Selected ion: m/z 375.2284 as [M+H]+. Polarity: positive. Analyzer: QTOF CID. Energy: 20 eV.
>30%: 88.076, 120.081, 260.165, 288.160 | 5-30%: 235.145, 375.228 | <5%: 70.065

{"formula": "C21H30N2O4", "smiles": "C(c1ccccc1)C(NC(=O)C(O)C1CCCCC1)C(=O)N1CCOCC1"}
